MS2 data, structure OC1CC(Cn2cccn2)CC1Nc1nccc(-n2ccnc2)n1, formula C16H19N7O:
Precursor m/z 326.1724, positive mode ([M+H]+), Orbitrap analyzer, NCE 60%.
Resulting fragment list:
67.0540 3
69.0444 85
77.0383 9
79.0539 100
81.0445 6
93.0445 4
94.0397 16
95.0489 24
105.0445 6
119.0854 5
120.0555 4
135.0664 7
162.0774 46
174.0777 10
212.0935 4
240.1253 4
